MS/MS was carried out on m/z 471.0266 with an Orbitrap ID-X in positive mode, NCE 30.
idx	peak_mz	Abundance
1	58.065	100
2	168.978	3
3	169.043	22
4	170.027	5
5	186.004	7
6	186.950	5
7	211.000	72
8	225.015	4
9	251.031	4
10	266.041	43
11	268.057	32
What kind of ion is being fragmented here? [M+H]+
From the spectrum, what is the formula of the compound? C16H19BrN6O2S2
MS2 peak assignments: 268.057 C11H14N3OS2+, 266.041 C11H12N3OS2+, 211.000 C8H7N2OS2+, 169.043 C7H9N2OS+, 58.065 C3H8N+
What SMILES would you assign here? CCN1CCc2c(sc(NC(=S)NC(=O)c3c(Br)cnn3C)c2C(N)=O)C1
